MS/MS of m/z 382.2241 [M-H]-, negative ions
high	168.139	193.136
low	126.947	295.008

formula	C21H29N5O2
fragments	168.139 C10H18NO-
smiles	CC(CC1CCCCC1)C(=O)Nc1ncn(CC(=O)NCc2ccccc2)n1
name	N-{1-[(benzylcarbamoyl)methyl]-1H-1,2,4-triazol-3-yl}-3-cyclohexyl-2-methylpropanamide
instrument	Bruker timsTOF Pro 2
collision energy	40 eV
ccs	206.3
